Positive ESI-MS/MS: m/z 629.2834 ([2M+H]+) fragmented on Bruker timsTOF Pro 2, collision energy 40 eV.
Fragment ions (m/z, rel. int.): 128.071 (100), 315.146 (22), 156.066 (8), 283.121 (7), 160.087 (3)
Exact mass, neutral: 314.1379. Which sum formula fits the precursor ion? C32H37N8O6+. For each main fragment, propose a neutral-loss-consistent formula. 315.146 C16H19N4O3+; 156.066 C7H10NO3+; 128.071 C6H10NO2+. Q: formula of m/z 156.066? C7H10NO3+. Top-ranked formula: C16H18N4O3. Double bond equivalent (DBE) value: 10. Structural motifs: amide; methoxy; carbamate; benzene ring; pyrrolidine; pyrazole. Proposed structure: COC(=O)N1CCCC1C(=O)Nc1ccc(-c2cc[nH]n2)cc1.
